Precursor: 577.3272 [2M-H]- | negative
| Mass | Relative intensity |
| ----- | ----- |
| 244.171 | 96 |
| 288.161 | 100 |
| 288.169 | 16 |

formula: C17H23NO3
rdbe: 7
name: rac-2-[(4aR,8aR)-4a-hydroxy-decahydroisoquinolin-2-yl]-2-phenylacetic acid
smiles: c1cccc(C(C(=O)O)N2CCC3(O)CCCCC3C2)c1
instrument: Bruker timsTOF Pro 2
collision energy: 20 eV
ccs: 242.5
